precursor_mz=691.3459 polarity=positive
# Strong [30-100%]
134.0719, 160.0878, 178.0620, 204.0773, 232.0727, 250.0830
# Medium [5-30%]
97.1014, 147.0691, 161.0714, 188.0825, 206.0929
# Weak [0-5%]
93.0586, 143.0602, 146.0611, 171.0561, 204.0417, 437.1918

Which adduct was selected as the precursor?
[2M+H]+
Give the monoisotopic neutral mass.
345.1689
Formula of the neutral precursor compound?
C18H23N3O4
Fragment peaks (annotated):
250.0830 C11H12N3O4+, 232.0727 C11H10N3O3+, 206.0929 C10H12N3O2+, 204.0773 C10H10N3O2+, 188.0825 C10H10N3O+, 178.0620 C8H8N3O2+, 134.0719 C7H8N3+, 97.1014 C7H13+
What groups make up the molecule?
amide; benzene ring
Structure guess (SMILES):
CC1CCCC(OC(C)C(=O)Nc2cccc(-c3noc(=O)[nH]3)c2)C1
Instrument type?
Bruker timsTOF Pro 2
Which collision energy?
60 eV
CCS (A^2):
275.9
